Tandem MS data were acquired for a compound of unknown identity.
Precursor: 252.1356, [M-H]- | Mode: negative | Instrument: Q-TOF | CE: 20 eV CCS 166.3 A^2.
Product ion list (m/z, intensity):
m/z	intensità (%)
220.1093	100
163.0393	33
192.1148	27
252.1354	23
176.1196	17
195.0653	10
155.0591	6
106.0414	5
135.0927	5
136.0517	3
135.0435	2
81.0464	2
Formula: C12H19N3O3
Groups: ester; amide; methoxy; pyrazole
Smiles: COC(=O)C(NC(=O)c1cc(C)n[nH]1)C(C)(C)C
